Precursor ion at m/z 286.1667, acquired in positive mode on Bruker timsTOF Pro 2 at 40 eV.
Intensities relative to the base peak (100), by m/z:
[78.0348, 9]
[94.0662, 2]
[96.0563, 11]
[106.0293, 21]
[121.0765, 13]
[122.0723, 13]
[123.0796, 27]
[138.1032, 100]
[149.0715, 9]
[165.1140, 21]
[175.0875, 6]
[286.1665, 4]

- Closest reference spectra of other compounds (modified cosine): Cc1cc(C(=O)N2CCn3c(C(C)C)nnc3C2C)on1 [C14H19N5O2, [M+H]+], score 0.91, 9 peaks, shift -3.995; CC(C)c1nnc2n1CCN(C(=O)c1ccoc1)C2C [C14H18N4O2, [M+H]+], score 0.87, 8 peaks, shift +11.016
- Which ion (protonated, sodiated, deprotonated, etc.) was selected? [M+H]+
- Predicted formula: C15H19N5O
- Interpreted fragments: 165.1140 C8H13N4+, 138.1032 C7H12N3+, 122.0723 C6H8N3+, 121.0765 C7H9N2+, 106.0293 C6H4NO+
- Functional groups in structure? amide, pyridine
- Putative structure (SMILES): CC(C)c1nnc2n1CCN(C(=O)c1ccncc1)C2C
